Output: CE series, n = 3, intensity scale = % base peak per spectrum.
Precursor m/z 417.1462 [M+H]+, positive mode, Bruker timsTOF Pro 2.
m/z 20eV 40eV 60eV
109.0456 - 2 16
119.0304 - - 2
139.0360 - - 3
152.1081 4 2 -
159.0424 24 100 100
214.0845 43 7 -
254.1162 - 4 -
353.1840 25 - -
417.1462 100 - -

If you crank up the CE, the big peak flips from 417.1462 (C19H24F3N2O3S+) to 159.0424 (C8H6F3+).
formula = C19H23F3N2O3S
smiles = O=C1CCC2CN(S(=O)(=O)Cc3cccc(C(F)(F)F)c3)CCC2N1C1CC1
